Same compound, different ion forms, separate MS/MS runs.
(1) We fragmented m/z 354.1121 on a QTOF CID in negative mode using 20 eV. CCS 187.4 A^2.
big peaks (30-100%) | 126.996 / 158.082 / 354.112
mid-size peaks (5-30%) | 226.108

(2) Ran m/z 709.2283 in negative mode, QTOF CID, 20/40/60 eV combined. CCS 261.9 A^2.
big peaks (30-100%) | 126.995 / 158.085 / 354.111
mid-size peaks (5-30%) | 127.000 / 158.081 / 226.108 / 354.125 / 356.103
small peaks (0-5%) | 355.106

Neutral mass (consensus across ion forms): 355.1194 from 354.1121 as [M-H]-; 355.1178 from 709.2283 as [2M-H]-
- What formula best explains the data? C17H22ClNO5
- Which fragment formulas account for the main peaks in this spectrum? from the [2M-H]- precursor, 354.111 C17H21ClNO5-, 226.108 C11H16NO4-, 158.081 C7H12NO3-, 126.995 C6H4ClO-
- Molecular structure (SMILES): O=C(O)CN(C(=O)CCCOc1ccccc1Cl)C1CCOCC1
